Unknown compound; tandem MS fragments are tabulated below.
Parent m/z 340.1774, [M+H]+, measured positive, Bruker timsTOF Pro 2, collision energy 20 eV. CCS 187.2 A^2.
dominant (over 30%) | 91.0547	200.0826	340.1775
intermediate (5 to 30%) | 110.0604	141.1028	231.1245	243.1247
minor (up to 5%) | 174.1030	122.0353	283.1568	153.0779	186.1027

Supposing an [M+H]+ ion, M works out to 340.1774 - 1.0073 = 339.1701 Da.
Formula: C18H21N5O2, +1.8 ppm, RDBE 11 (one of 33 candidates at 10 ppm).
Working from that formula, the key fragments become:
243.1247 C13H15N4O+, loss of C5H7NO
231.1245 C12H15N4O+, loss of C6H7NO
200.0826 C11H10N3O+, loss of C7H12N2O
174.1030 C10H12N3+, loss of C8H10N2O2
141.1028 C7H13N2O+, loss of C11H9N3O
110.0604 C6H8NO+, loss of C12H14N4O
91.0547 C7H7+, loss of C11H15N5O2; benzyl/tropylium
Fragment-to-structure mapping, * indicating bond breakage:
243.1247 *CN(C)C(=O)Nc1cnn(Cc2ccccc2)c1
231.1245 *N(C)C(=O)Nc1cnn(Cc2ccccc2)c1
200.0826 *C(=O)Nc1cnn(Cc2ccccc2)c1
174.1030 *Nc1cnn(Cc2ccccc2)c1
Structure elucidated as Cc1noc(C)c1CN(C)C(=O)Nc1cnn(Cc2ccccc2)c1; its formula is C18H21N5O2.
